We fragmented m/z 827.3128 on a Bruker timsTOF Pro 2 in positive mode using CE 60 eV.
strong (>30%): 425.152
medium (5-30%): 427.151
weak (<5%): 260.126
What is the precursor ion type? [2M+Na]+
Neutral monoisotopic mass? 402.1613
What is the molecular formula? C21H26N2O4S
Structure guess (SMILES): O=C1CSc2ccccc2N1CCC(=O)N1C(C(=O)OC)CC2CCCCC21
